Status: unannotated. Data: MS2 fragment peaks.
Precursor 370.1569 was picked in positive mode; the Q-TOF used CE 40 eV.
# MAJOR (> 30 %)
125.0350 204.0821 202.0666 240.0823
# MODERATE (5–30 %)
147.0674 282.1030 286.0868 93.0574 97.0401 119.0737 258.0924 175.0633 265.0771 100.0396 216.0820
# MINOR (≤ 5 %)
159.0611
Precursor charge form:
[M+H]+
Elemental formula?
C20H20FN3O3
Structure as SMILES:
CC(C)c1noc(CCC(=O)Nc2ccc(Oc3cccc(F)c3)cc2)n1
